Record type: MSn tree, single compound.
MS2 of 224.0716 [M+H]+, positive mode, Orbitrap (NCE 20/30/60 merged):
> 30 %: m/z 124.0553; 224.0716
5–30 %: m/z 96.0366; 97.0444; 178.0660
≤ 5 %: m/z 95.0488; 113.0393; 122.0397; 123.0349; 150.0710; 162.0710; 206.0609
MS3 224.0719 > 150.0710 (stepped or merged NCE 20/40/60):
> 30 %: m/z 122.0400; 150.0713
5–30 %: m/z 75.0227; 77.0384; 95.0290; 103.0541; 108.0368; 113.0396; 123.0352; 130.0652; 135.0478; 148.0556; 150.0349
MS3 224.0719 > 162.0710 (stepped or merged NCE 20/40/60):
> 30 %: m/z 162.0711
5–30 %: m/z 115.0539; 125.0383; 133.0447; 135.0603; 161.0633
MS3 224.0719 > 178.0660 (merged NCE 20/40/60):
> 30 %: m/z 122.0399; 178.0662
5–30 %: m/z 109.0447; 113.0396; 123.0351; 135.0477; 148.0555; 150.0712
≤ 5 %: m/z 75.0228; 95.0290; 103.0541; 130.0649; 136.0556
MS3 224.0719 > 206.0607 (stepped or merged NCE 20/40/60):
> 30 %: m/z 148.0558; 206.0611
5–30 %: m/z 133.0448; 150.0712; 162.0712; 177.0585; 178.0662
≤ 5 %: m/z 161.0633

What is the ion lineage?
C11H11FNO3+ -(C2H2O3)-> C9H9FN+
C11H11FNO3+ -(CH2O3)-> C10H9FN+
C11H11FNO3+ -(CH2O2)-> C10H9FNO+
C11H11FNO3+ -(H2O)-> C11H9FNO2+
1. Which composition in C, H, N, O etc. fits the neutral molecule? C11H10FNO3
2. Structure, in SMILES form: O=C(O)C1CC(=O)N(c2ccc(F)cc2)C1
